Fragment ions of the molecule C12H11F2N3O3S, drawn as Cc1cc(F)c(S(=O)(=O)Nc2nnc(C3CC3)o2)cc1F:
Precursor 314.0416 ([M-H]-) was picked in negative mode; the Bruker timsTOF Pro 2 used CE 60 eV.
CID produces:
[
87.0232 / 0.07 C7H3-
103.9678 / 0.03
107.0299 / 1.00 C7H4F-
127.0360 / 0.36 C7H5F2-
143.0312 / 0.02
163.0306 / 0.03
166.0345 / 0.04
167.0423 / 0.06
231.0045 / 0.03
]
